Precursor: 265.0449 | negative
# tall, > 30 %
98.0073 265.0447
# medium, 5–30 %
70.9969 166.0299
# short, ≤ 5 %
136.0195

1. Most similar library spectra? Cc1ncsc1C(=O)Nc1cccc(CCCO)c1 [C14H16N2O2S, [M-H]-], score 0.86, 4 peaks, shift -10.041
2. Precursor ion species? [M-H]-
3. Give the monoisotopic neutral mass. 266.0525
4. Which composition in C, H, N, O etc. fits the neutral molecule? C12H11FN2O2S
5. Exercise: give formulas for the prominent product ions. 98.0073 C4H4NS-
6. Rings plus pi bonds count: 8
7. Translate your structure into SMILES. COc1cc(NC(=O)c2scnc2C)ccc1F
8. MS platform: Bruker timsTOF Pro 2
9. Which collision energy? 20 eV
10. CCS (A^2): 158.5
